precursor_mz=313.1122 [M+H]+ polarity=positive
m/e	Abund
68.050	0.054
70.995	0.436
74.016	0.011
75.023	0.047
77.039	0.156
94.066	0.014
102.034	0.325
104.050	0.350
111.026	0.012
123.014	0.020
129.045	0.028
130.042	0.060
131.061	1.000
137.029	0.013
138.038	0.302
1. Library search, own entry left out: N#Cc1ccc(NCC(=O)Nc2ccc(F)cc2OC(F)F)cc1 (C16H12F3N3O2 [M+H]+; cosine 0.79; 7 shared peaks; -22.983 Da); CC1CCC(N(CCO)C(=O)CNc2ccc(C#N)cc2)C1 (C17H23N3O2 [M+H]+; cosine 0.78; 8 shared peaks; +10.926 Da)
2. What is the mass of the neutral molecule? 312.1045
3. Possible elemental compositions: C10H15F3N4O4 (+1.2 ppm), C16H16N4OS (+1.4 ppm), C18H14F2N2O (-8.0 ppm); 48 CHNOPSFCl formulas within 10 ppm
4. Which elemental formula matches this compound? C16H16N4OS
5. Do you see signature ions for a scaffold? 77.039 = phenyl
6. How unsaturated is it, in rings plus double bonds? 11
7. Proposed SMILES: N#Cc1ccc(NCC(=O)NCc2csc(C3CC3)n2)cc1
8. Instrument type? Bruker timsTOF Pro 2
9. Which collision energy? 60 eV
10. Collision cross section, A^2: 177.0
